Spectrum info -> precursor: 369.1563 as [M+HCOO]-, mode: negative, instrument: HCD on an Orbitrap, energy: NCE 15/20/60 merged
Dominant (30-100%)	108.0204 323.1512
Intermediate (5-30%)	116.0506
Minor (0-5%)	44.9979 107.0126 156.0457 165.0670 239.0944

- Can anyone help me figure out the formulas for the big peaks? 323.1512 C18H19N4O2-, 116.0506 C8H6N-, 108.0204 C4H2N3O-
- Molecular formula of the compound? C18H20N4O2
- Key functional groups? amide, benzene ring, indole, pyrazole
- Write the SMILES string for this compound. c12ccccc1ccn2CC(=O)Nc1cnn(C2CCOCC2)c1
